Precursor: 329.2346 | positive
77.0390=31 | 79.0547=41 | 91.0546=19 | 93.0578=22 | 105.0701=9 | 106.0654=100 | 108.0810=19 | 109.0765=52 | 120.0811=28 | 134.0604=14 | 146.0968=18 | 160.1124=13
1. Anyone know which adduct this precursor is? [M+H]+
2. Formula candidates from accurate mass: C11H30ClFN8 (+2.2 ppm), C19H28N4O (+3.1 ppm), C19H36S2 (+4.5 ppm), C18H32O5 (+7.2 ppm); 13 CHNOPSFCl formulas within 10 ppm
3. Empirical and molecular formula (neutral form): C19H28N4O
4. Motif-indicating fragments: 77.0390 = phenyl
5. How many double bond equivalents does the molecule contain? 8
6. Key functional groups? amide; aniline nitrogen; benzene ring; pyrazole
7. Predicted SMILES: Cc1c(NCC(C)(C)C)cccc1C(=O)NCCc1cnn(C)c1
8. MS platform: Bruker timsTOF Pro 2
9. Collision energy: 60 eV
10. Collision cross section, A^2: 193.0
